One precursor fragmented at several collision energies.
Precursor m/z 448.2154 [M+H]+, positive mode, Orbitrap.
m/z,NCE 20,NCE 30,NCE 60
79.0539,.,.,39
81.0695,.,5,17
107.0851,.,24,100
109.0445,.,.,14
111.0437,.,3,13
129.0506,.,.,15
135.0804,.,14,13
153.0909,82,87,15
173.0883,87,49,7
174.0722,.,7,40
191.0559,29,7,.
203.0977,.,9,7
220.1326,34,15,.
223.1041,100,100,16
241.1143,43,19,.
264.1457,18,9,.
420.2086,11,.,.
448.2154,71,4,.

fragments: 153.0909 C9H13O2+, 135.0804 C9H11O+, 111.0437 C6H7O2+, 109.0445 C7H6F+, 107.0851 C8H11+, 81.0695 C6H9+, 79.0539 C6H7+
formula: C22H27F2N5O3
smiles: C(=O)(NCCc1cn(Cc2ccc(C(C)(F)F)cn2)nn1)C12CCC(C(=O)O)(CC1)CC2
